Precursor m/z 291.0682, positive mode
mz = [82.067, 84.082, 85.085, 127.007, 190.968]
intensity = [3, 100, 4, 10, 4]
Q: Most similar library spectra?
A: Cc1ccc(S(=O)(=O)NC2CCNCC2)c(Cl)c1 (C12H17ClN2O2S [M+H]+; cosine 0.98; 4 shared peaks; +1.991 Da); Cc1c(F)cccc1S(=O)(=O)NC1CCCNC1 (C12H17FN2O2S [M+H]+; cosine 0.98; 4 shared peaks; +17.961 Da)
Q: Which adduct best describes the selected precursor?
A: [M+H]+
Q: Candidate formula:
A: C10H15ClN4O2S
Q: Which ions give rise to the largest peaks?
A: 190.968 C5H4ClN2O2S+; 84.082 C5H10N+; 82.067 C5H8N+
Q: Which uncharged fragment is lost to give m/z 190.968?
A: C5H12N2
Q: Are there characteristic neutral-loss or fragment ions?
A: 84.082 = tetrahydropyridinium (piperidine type)
Q: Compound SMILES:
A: Nc1ncc(Cl)cc1S(=O)(=O)NC1CCCNC1
Q: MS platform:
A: Bruker timsTOF Pro 2
Q: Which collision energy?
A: 40 eV
Q: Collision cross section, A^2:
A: 165.9
